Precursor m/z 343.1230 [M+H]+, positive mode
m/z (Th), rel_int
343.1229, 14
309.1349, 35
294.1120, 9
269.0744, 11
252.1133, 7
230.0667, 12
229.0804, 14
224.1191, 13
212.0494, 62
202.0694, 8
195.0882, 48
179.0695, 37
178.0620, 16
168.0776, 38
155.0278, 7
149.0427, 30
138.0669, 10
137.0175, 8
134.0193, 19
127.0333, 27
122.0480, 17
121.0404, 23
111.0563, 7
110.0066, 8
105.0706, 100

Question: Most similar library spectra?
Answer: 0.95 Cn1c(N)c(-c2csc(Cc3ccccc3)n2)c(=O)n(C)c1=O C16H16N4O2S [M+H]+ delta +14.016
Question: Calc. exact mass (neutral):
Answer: 342.1150
Question: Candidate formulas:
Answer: C17H18N4O2S (+2.0 ppm), C12H13F3N8O (-2.1 ppm), C24H19Cl (-5.3 ppm), C9H14F4N8O2 (-5.4 ppm), C16H17F3N2O3 (-9.9 ppm); 79 CHNOPSFCl formulas within 10 ppm
Question: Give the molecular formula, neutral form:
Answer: C17H18N4O2S
Question: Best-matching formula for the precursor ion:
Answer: C17H19N4O2S+
Question: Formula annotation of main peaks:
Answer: 138.0669 C6H8N3O+; 122.0480 C6H6N2O+; 121.0404 C6H5N2O+; 111.0563 C5H7N2O+; 105.0706 C8H9+
Question: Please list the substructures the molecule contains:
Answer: benzene ring; thiazole; pyrimidine
Question: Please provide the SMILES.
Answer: Cc1cccc(Cc2nc(-c3c(N)n(C)c(=O)n(C)c3=O)cs2)c1
Question: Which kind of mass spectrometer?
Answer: Bruker timsTOF Pro 2
Question: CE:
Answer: 40 eV
Question: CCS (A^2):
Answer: 180.2
